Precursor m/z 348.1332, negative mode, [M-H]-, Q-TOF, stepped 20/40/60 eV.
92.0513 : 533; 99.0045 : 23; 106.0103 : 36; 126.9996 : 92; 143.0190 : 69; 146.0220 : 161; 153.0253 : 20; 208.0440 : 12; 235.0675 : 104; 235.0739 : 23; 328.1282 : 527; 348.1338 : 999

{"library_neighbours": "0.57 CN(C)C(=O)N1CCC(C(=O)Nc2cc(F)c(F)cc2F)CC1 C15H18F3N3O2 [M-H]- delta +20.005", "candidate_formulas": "C18H18F3N3O (+0.8 ppm), C11H25ClFN3O6 (-3.2 ppm), C16H23F3NO2P (-3.9 ppm); 63 CHNOPSFCl formulas within 10 ppm", "formula": "C18H18F3N3O", "fragments": "328.1282 C18H16F2N3O-; 146.0220 C6H3F3N-; 106.0103 C6HFN-", "neutral_losses": "FH (hydrogen fluoride) to 328.1282", "smiles": "O=C(Nc1cc(F)c(F)cc1F)C1CCCCN1Cc1cccnc1"}
